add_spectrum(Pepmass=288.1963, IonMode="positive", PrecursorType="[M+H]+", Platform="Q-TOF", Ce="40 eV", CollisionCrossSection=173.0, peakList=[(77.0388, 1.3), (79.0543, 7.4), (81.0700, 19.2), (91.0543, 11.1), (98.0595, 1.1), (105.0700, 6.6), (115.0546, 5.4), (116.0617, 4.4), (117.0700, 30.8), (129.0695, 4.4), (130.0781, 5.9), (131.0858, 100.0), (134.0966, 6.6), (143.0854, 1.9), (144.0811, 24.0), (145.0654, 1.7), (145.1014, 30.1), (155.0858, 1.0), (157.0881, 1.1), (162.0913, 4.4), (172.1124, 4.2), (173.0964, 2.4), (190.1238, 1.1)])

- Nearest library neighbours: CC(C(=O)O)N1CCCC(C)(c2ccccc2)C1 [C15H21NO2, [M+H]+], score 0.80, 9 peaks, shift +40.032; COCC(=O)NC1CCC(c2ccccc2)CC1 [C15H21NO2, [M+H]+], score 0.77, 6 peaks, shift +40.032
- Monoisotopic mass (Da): 287.1885
- Predicted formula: C18H25NO2
- Rings/DBs: 7
- Can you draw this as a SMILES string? N(C(=O)C1(c2cccc(C)c2)CCC1)C1CCC(O)CC1
